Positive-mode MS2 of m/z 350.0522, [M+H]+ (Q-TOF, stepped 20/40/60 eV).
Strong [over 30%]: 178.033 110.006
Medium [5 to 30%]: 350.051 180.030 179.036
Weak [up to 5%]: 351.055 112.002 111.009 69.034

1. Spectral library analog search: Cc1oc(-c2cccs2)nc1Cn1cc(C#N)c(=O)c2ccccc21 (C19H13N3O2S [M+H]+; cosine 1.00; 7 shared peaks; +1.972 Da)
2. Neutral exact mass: 349.0442
3. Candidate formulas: C9H12F4N3O5P (-0.4 ppm), C16H15NO4S2 (+1.9 ppm), C11H16ClF3NO4P (-2.4 ppm), C11H22Cl2NO3PS (+4.1 ppm), C18H11ClF3NO (-9.2 ppm); 115 CHNOPSFCl formulas within 10 ppm
4. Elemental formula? C16H15NO4S2
5. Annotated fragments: 178.033 C9H8NOS+
6. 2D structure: Cc1oc(-c2cccs2)nc1COc1cccc(S(C)(=O)=O)c1
7. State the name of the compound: 4-[(3-methanesulfonylphenoxy)methyl]-5-methyl-2-(thiophen-2-yl)-1,3-oxazole
